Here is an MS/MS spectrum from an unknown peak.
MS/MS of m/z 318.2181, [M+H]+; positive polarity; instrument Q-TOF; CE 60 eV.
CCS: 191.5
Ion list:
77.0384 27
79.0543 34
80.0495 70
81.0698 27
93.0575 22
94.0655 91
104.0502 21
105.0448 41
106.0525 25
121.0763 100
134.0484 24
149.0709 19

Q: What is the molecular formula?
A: C18H27N3O2
Q: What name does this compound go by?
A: 7,7-dimethyl-9-[(1R,2R)-2-(1-methyl-1H-pyrazol-4-yl)cyclopropanecarbonyl]-6-oxa-9-azaspiro[4.5]decane
Q: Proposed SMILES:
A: Cn1cc(C2CC2C(=O)N2CC(C)(C)OC3(CCCC3)C2)cn1
